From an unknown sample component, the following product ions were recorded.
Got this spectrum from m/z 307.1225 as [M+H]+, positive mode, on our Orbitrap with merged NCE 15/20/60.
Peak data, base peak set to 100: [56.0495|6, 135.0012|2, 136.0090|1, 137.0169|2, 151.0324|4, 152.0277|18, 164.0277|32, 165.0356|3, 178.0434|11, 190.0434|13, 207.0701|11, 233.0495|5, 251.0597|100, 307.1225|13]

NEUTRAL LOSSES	C4H8 (butene) to 251.0597, C5H8O2 (C5H8O2 (Boc group as isobutene + CO2)) to 207.0701
FORMULA	C14H18N4O2S
SMILES	CC(C)(C)OC(=O)NC1CN(c2ncnc3ccsc23)C1
